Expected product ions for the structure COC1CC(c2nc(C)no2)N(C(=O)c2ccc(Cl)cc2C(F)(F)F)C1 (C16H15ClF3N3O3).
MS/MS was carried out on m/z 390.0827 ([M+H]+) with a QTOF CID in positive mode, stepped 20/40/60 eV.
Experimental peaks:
**30-100%** 178.988, 206.983
**5-30%** 306.051, 390.083
